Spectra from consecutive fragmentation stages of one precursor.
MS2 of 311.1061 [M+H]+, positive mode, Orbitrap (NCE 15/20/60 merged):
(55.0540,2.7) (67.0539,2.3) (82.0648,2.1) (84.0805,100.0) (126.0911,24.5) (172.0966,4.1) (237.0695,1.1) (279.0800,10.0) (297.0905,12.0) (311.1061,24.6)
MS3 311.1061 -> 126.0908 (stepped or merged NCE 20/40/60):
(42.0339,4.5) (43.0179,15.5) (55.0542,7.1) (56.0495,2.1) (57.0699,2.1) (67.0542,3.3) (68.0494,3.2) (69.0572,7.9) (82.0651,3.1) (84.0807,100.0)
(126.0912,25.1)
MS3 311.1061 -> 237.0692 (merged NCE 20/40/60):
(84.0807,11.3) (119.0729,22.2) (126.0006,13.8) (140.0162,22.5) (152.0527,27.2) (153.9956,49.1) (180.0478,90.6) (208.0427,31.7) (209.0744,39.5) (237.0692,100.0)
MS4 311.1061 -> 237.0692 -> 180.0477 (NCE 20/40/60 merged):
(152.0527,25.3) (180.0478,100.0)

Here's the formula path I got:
C14H19N2O4S+ -(C7H7NO3S)-> C7H12NO+
C14H19N2O4S+ -(C3H6O2)-> C11H13N2O2S+ -(C2H3NO)-> C9H10NOS+
Top-ranked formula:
C14H18N2O4S
Best-matching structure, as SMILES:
COC(=O)c1csc(NC(=O)C2(C)CCN(C(C)=O)C2)c1
